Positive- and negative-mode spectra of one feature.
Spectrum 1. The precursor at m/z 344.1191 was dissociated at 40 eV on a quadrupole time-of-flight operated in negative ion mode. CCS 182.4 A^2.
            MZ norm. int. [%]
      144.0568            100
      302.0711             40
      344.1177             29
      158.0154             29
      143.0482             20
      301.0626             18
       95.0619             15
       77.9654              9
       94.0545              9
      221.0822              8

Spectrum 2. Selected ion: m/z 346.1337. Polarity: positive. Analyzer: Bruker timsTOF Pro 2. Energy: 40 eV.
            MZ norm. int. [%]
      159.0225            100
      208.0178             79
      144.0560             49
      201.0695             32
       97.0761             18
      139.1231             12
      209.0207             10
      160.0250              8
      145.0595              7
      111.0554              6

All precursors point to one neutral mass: 345.1264 from 344.1191 as [M-H]-; 345.1264 from 346.1337 as [M+H]+.
{"formula": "C16H19N5O2S", "fragments": "from the [M+H]+ precursor, 208.0178 C8H6N3O2S+, 201.0695 C8H13N2O2S+, 159.0225 C5H7N2O2S+, 144.0560 C8H6N3+, 97.0761 C5H9N2+", "smiles": "Cc1nn(C(C)C)c(C)c1S(=O)(=O)Nc1ccnc2cccnc12"}
